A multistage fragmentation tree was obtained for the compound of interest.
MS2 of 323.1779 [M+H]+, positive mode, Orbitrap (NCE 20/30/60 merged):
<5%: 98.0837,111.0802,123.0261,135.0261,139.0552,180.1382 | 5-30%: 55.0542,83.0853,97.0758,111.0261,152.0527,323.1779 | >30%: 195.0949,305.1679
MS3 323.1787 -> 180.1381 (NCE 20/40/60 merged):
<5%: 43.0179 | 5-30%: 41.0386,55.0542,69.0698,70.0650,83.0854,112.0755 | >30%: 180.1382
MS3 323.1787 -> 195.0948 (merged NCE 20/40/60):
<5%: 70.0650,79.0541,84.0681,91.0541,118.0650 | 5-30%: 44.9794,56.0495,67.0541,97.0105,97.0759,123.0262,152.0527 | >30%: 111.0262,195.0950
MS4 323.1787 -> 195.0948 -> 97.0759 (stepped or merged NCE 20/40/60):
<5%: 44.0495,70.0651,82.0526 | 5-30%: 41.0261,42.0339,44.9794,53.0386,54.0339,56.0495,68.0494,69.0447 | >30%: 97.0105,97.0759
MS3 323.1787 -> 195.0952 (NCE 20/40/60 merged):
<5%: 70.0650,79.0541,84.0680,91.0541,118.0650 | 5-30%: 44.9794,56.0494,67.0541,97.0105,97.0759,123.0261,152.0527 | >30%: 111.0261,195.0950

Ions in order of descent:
C17H27N2O2S+ -(C6H9NOS)-> C11H18NO+
C17H27N2O2S+ -(C7H12O2)-> C10H15N2S+ -(C5H6S)-> C5H9N2+
formula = C17H26N2O2S
smiles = O=C(CC1CCCC1)N1CCN(CC(O)c2cccs2)CC1
